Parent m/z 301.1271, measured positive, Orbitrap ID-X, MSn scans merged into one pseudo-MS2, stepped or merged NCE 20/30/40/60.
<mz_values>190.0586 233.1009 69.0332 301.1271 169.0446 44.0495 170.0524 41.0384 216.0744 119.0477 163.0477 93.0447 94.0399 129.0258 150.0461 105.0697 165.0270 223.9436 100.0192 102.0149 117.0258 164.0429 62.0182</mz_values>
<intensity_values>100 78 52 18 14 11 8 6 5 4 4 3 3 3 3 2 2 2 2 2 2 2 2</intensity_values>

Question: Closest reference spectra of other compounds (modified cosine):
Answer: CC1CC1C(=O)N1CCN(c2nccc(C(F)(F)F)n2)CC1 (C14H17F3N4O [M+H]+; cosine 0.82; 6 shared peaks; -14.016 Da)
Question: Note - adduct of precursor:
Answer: [M+H]+
Question: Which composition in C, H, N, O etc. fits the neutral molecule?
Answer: C13H15F3N4O
Question: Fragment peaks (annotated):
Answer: 233.1009 C9H12F3N4+; 190.0586 C7H7F3N3+; 170.0524 C7H6F2N3+; 69.0332 C4H5O+; 44.0495 C2H6N+
Question: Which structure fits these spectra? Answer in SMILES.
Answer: FC(F)(F)c1ccnc(N2CCN(C(=O)C3CC3)CC2)n1
